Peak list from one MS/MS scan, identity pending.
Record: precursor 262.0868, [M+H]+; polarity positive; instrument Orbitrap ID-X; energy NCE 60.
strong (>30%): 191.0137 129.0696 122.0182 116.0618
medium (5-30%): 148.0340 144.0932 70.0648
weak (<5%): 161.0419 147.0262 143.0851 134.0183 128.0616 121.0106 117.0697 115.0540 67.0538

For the [M+H]+ case the neutral comes to 262.0868 - 1.0073 = 261.0795 Da.
Exam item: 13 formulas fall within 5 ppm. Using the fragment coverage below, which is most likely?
C10H11N7S -0.5 ppm, 60%
C12H14F3NS -1.5 ppm, 100%
C14H12FNO3 -2.3 ppm, 79%
C7H12FN7OS -4.9 ppm, 98%
Equal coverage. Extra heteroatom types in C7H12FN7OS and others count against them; C12H14F3NS stands (-1.5 ppm, RDBE 5).
Annotated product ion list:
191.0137 C8H6F3S+, loss of C4H9N
144.0932 C11H12+, loss of CH3F3NS
129.0696 C10H9+, loss of C2H6F3NS
122.0182 C7H6S+, loss of C5H9F3N
116.0618 C9H8+, loss of C3H7F3NS
Fragmentation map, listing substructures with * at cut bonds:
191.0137 *C(*)c1ccc(SC(F)(F)F)cc1
Confirmed: FC(F)(F)Sc1ccc(C2CCCNC2)cc1 (C12H14F3NS).
